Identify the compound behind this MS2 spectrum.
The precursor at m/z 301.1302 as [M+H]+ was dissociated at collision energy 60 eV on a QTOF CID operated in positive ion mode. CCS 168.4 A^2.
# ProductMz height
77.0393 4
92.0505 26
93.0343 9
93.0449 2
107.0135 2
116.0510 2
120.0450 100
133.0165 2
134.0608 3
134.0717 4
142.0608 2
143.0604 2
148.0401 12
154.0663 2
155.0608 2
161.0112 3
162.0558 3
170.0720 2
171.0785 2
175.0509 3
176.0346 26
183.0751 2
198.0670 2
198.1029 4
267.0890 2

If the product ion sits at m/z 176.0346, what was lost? C6H11N3
State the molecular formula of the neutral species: C15H16N4O3
Unsaturation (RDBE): 10
Elucidated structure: CCc1[nH]nc(NC(=O)c2cccc3c2oc(=O)n3C)c1C
